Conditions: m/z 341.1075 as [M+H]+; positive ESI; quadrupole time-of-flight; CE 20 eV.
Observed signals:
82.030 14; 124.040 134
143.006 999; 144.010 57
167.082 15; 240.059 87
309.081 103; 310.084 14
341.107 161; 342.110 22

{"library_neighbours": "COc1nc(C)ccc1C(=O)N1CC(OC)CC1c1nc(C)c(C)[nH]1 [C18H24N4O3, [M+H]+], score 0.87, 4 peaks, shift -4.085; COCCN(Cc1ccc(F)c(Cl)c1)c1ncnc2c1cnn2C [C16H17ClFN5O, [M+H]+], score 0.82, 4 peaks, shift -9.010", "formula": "C16H18ClFN2O3", "precursor_ion": "C16H19ClFN2O3+", "fragments": "309.081 C15H15ClFN2O2+, 143.006 C7H5ClF+", "smiles": "COCCN(Cc1ccc(F)cc1Cl)C(=O)c1c(C)noc1C"}
